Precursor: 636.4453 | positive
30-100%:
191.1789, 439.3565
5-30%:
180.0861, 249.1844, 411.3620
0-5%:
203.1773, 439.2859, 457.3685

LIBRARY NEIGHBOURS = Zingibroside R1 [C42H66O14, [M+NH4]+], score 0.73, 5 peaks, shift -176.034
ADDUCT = [M+NH4]+
CANDIDATE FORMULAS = C36H58O8 (-2.7 ppm), C32H54F4N4O3 (-2.8 ppm), C27H60F2N6O3S2 (-3.5 ppm), C35H62ClF2O2P (-4.7 ppm); 103 CHNOPSFCl formulas within 5 ppm
FORMULA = C36H58O8
FRAGMENTS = 457.3685 C30H49O3+; 439.3565 C30H47O2+; 411.3620 C29H47O+; 249.1844 C16H25O2+; 191.1789 C14H23+
RDBE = 8
CLASS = Lipids and lipid-like molecules / Prenol lipids
NP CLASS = Terpenoids; Triterpenoids; Oleanane triterpenoids
SMILES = OC1C(O)C(CO)OC(OC(=O)C23CCC(C)(C)CC2C2=CCC4C5(C)CCC(O)C(C)(C)C5CCC4(C)C2(C)CC3)C1O
REPORTED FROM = Panax japonicus, Hemsleya macrosperma and 7 more
INSTRUMENT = Orbitrap ID-X
COLLISION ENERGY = 15% (normalized)
